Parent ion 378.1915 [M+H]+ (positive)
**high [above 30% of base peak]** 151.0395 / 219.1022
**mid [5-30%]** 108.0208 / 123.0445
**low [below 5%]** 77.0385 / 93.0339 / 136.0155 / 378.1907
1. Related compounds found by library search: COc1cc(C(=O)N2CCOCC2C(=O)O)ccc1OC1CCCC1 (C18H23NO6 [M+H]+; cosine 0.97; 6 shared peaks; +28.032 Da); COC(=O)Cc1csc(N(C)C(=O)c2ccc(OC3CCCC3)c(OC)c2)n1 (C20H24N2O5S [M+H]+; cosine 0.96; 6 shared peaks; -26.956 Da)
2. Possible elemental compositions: C12H29ClFN5O5 (+0.3 ppm), C20H27NO6 (+1.0 ppm), C15H30F3NO4S (-1.4 ppm), C12H25FN9O2P (-2.8 ppm); 60 CHNOPSFCl formulas within 10 ppm
3. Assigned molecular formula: C20H27NO6
4. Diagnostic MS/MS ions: 77.0385 = phenyl
5. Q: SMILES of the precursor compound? COc1cc(C(=O)N(CC(=O)O)C2CCOCC2)ccc1OC1CCCC1
6. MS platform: Bruker timsTOF Pro 2
7. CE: 20/40/60 eV combined
8. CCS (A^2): 196.3
